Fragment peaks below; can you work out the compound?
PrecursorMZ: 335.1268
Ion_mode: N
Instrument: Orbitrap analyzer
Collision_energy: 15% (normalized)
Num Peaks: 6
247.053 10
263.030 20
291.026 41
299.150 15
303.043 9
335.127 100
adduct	[M+Cl]-
formula	C16H20N4O2
smiles	O=C(Nc1ccccc1)Nc1cnn(CC2CCOCC2)c1
